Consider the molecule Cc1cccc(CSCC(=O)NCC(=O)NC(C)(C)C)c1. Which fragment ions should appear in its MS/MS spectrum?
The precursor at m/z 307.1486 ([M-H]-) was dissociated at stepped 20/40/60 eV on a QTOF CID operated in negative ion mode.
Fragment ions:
129.104 ... 100 C6H13N2O-
171.114 ... 56 C8H15N2O2-
273.160 ... 34
202.078 ... 17 C8H14N2O2S-
307.149 ... 14 C16H23N2O2S-
73.040 ... 5 C2H5N2O-
127.086 ... 2
CCS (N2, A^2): 178.3
